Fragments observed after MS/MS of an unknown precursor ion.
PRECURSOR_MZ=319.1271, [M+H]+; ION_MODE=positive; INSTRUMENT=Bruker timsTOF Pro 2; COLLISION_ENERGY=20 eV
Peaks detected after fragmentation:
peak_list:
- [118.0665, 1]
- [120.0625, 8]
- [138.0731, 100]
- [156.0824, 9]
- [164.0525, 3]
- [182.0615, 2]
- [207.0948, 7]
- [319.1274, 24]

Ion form [M+H]+; neutral M computed as 319.1271 - 1.0073 = 318.1198.
56 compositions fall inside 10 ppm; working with C14H17F3N2O3 (+2.2 ppm; RDBE 6).
Explaining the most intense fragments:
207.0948 C8H13F2N2O2+, loss of C6H5FO
164.0525 C6H8F2NO2+, loss of C8H10FNO
156.0824 C8H11FNO+, loss of C6H7F2NO2
138.0731 C5H10F2NO+, loss of C9H8FNO2
120.0625 C5H8F2N+, loss of C9H10FNO3
Likely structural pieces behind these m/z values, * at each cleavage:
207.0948 *CCNC(=O)N1CC(F)(F)CC1CO
164.0525 *C(=O)N1CC(F)(F)CC1CO
156.0824 *NCCOc1ccccc1F
138.0731 *N1CC(F)(F)CC1CO
The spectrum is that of 4,4-difluoro-N-[2-(2-fluorophenoxy)ethyl]-2-(hydroxymethyl)pyrrolidine-1-carboxamide, C14H17F3N2O3, SMILES O=C(NCCOc1ccccc1F)N1CC(F)(F)CC1CO.
